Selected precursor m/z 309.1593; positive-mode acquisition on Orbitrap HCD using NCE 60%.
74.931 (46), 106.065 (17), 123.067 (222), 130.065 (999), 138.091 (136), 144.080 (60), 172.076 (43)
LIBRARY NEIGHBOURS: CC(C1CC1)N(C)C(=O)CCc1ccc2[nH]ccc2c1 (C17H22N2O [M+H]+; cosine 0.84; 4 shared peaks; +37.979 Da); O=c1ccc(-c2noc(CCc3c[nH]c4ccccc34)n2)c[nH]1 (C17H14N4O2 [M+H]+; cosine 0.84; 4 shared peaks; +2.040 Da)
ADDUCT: [M+H]+
NEUTRAL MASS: 308.1525
CANDIDATE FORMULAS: C14H21ClN6 (+1.3 ppm), C19H20N2O2 (-1.5 ppm), C12H17FN8O (+3.5 ppm), C12H20N8S (-3.7 ppm), C13H26Cl2N4 (-4.6 ppm); 13 CHNOPSFCl formulas within 5 ppm
FORMULA: C19H20N2O2
SMILES: COc1ccc(C)cc1NC(=O)CCc1cccc2[nH]ccc12
NAME: 3-(1H-INDOL-4-YL)-N-(2-METHOXY-5-METHYLPHENYL)PROPANAMIDE
